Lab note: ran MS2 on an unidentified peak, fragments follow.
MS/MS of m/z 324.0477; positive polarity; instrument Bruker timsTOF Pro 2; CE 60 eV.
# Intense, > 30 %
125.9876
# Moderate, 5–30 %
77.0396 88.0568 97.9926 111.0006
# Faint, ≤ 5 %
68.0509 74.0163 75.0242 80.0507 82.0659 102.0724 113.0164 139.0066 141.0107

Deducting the [M+H]+ adduct from the precursor gives 324.0477 - 1.0073 = 323.0404 Da.
Taking C12H15ClFNO4S from the 85 candidates at 10 ppm (+3.1 ppm error, RDBE 5).
How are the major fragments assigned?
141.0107 C7H6ClO+, loss of C5H10FNO3S
88.0568 C4H7FN+, loss of C8H9ClO4S
Annotated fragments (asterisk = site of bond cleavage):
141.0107 *c1cc(OC)ccc1Cl
88.0568 *C1CC(F)CN1*
Final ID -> COc1ccc(Cl)c(S(=O)(=O)N2CC(F)CC2CO)c1 | C12H15ClFNO4S
